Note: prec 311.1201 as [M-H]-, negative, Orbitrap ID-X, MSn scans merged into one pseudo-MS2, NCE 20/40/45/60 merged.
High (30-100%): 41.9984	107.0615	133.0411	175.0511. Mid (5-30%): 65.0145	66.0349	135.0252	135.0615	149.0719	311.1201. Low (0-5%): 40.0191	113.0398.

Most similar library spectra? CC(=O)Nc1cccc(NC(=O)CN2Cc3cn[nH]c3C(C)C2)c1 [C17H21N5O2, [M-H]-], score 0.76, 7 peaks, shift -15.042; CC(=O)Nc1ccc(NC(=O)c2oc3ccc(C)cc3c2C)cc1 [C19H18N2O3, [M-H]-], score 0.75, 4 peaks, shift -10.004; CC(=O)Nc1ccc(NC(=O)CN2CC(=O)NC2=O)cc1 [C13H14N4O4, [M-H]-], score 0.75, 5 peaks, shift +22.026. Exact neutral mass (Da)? 312.1274. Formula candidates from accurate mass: C18H17FN2O2 (-0.1 ppm), C12H25ClN2O3S (-0.2 ppm), C20H21ClO (-2.3 ppm), C13H18ClFN6 (+2.6 ppm); 21 CHNOPSFCl formulas within 5 ppm. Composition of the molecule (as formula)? C18H17FN2O2. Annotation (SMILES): CC(=O)Nc1cccc(NC(=O)C2(c3ccc(F)cc3)CC2)c1.
